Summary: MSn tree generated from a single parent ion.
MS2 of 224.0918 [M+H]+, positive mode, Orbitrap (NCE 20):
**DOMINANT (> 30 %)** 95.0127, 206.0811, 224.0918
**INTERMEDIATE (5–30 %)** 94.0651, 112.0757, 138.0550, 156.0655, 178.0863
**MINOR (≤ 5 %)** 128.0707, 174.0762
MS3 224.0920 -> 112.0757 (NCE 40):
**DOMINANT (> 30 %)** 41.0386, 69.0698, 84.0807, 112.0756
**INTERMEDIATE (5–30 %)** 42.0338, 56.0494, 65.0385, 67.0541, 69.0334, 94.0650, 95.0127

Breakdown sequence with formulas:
C11H14NO4+ -(C5H4O3)-> C6H10NO+
- So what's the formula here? C11H13NO4
- Candidate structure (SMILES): O=C(O)C1CCCN(C(=O)c2ccco2)C1
